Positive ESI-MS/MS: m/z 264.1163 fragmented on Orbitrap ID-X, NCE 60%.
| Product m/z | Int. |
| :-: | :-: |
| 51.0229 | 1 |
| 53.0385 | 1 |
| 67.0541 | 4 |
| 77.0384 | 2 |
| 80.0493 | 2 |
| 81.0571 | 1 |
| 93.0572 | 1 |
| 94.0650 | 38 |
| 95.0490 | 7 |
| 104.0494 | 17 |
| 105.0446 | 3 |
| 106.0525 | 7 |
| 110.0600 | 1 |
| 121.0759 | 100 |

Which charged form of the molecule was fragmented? [M]+. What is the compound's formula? C13H18N3OS+. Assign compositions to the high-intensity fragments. 121.0759 C7H9N2+, 106.0525 C6H6N2+, 105.0446 C6H5N2+, 104.0494 C7H6N+, 94.0650 C6H8N+. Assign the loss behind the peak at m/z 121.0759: C6H9NOS. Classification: Pyridines and derivatives / Aminopyridines and derivatives. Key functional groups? alcohol; pyridine; thiazole. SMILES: c1(C)ccc(C[n+]2csc(CCO)c2C)c(N)n1.
